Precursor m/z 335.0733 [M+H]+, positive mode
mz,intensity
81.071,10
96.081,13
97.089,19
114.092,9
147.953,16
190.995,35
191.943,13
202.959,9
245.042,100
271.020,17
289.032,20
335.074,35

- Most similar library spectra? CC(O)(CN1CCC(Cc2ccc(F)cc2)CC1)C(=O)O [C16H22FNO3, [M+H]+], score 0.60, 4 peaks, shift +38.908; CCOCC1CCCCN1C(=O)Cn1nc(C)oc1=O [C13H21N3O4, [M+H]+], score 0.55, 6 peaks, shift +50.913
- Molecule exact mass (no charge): 334.0657
- Possible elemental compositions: C12H18N2O5S2 (+0.9 ppm), C23H10O3 (+9.1 ppm), C10H17F2O8P (+9.3 ppm); 104 CHNOPSFCl formulas within 10 ppm
- Which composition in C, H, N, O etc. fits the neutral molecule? C12H18N2O5S2
- Assign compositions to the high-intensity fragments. 289.032 C10H13N2O4S2+, 271.020 C10H11N2O3S2+, 245.042 C9H13N2O2S2+, 191.943 C4H2NO4S2+, 190.995 C5H7N2O2S2+, 147.953 C3H2NO2S2+, 97.089 C6H11N+, 96.081 C6H10N+
- Tentative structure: CCOCC1CCCN(S(=O)(=O)c2csnc2C(=O)O)C1
- Instrument: Bruker timsTOF Pro 2
- CE: stepped 20/40/60 eV
- CCS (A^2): 163.7
